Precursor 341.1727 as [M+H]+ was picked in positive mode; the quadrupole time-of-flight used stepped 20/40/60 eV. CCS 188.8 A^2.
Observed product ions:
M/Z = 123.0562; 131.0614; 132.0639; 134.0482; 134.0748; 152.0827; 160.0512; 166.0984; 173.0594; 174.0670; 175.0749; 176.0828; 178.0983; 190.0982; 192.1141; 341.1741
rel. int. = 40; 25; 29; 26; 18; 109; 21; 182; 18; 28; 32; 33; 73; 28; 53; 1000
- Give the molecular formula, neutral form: C17H20N6O2
- Note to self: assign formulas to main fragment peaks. 192.1141 C10H14N3O+; 178.0983 C9H12N3O+; 176.0828 C9H10N3O+; 166.0984 C8H12N3O+; 152.0827 C7H10N3O+; 123.0562 C6H7N2O+
- What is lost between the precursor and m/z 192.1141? C7H7N3O
- Top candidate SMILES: COc1nc(C)cc(N2CCN(c3cccc4[nH]c(=O)[nH]c34)CC2)n1
